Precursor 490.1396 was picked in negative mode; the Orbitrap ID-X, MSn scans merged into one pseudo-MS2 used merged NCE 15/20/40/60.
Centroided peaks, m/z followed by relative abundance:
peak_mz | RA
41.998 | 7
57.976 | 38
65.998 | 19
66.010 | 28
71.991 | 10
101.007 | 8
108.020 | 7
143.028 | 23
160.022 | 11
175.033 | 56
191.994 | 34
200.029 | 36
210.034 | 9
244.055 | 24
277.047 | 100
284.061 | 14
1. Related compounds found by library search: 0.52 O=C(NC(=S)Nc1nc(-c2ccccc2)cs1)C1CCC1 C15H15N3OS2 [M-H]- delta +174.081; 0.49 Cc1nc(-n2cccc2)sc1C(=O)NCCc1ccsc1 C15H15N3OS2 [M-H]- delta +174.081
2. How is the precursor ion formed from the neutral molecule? [M-H]-
3. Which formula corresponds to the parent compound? C25H25N5O2S2
4. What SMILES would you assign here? CCC(Sc1nc(=O)cc(N)n1CCc1ccccc1)C(=O)Nc1nc(-c2ccccc2)cs1
